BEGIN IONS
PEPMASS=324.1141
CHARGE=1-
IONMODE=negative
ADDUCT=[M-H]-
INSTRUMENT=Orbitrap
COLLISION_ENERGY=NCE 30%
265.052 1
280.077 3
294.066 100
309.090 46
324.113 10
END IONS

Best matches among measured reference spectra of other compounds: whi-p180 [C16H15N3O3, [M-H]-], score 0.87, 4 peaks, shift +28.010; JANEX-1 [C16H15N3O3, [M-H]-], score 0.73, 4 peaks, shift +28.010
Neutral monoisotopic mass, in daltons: 325.1227
Which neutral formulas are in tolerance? C10H17F6N3O2 (-3.4 ppm), C18H16FN3O2 (-3.9 ppm), C12H24ClN3O3S (-4.0 ppm), C10H18ClF2N7O (-4.8 ppm); 23 CHNOPSFCl formulas within 5 ppm
Chemical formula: C18H16FN3O2
Formula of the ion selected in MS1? C18H15FN3O2-
Label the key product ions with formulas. 309.090 C17H12FN3O2-; 294.066 C16H9FN3O2-
In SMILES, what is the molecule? COc1cc2c(cc1OC)-c1[nH]nc(Nc3cccc(F)c3)c1C2
